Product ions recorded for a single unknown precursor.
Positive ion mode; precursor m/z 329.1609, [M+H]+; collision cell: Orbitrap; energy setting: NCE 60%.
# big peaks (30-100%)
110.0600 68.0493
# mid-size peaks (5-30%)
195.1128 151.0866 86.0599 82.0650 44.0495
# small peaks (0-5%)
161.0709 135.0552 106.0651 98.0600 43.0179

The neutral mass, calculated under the [M+H]+ assumption, is 329.1609 - 1.0073 = 328.1536 Da.
Mass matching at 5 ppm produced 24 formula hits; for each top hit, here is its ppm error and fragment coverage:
C17H20N4O3 +0.3 ppm, 100%
C12H21ClN8O +2.9 ppm, 100%
C14H21FN4O4 -3.2 ppm, 100%
Fragment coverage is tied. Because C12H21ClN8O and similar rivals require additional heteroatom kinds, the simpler C17H20N4O3 is chosen (+0.3 ppm; RDBE 10).
Identify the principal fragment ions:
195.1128 C10H15N2O2+, loss of C7H6N2O
151.0866 C8H11N2O+, loss of C9H10N2O2
135.0552 C7H7N2O+, loss of C10H14N2O2
110.0600 C6H8NO+, loss of C11H13N3O2
98.0600 C5H8NO+, loss of C12H13N3O2
86.0599 C4H8NO+, loss of C13H13N3O2
82.0650 C5H8N+, loss of C12H13N3O3
68.0493 C4H6N+, loss of C13H15N3O3
44.0495 C2H6N+, loss of C15H15N3O3
Structural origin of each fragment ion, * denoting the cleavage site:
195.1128 *CCNC(=O)CCc1c(C)noc1C
135.0552 *n1cc(-c2ccco2)cn1
110.0600 *Cc1c(C)noc1C
98.0600 *c1c(C)noc1C
Result: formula C17H20N4O3, SMILES Cc1noc(C)c1CCC(=O)NCCn1cc(-c2ccco2)cn1
